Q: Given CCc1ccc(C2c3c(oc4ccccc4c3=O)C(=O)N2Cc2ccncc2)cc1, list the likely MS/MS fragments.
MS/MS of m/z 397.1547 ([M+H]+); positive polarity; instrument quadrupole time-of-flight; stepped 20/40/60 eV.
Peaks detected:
Product m/z = 80.0497, 107.0608, 135.0557, 263.0846, 290.0913, 291.0786, 318.1136, 397.1566
Intensity = 115, 60, 26, 53, 29, 156, 63, 999
ann = C5H6N+, C6H7N2+, C7H7N2O+, -, -, -, C20H16NO3+, C25H21N2O3+
CCS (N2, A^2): 200.6
